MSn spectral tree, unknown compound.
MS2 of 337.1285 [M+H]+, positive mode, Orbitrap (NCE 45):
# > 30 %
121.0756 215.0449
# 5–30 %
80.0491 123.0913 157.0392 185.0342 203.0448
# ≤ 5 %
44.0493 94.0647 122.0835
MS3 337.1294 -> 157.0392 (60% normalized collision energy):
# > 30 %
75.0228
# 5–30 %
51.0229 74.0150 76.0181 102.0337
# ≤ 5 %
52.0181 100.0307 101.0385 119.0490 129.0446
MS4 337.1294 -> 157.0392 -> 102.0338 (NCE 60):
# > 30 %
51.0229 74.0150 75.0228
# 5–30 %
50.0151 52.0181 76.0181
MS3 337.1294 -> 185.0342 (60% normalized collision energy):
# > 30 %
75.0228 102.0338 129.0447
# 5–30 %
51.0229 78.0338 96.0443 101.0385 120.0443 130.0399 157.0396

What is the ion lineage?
C18H17N4O3+ -(C9H12N2O2)-> C9H5N2O+ -(C2HNO)-> C7H4N+
C18H17N4O3+ -(C8H12N2O)-> C10H5N2O2+
Which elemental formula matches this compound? C18H16N4O3
Structure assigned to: 5-(1,3-dioxaindan-5-yl)-N-methyl-N-[(pyridin-4-yl)methyl]-1H-pyrazole-4-carboxamide
Structure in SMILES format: CN(Cc1ccncc1)C(=O)c1cn[nH]c1-c1ccc2c(c1)OCO2
